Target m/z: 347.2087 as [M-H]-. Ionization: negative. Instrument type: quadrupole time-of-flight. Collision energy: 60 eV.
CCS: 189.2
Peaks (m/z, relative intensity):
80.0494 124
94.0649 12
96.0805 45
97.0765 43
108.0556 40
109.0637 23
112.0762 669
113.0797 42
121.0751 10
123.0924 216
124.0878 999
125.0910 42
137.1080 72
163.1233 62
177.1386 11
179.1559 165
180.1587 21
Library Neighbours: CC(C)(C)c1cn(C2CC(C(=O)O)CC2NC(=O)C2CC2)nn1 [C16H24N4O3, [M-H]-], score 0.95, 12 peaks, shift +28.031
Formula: C18H28N4O3
Rdbe: 7
Name: (3S,4R)-3-(4-tert-butyl-1H-1,2,3-triazol-1-yl)-4-cyclopentaneamidocyclopentane-1-carboxylic acid
Smiles: CC(C)(C)c1cn(C2CC(C(=O)O)CC2NC(=O)C2CCCC2)nn1
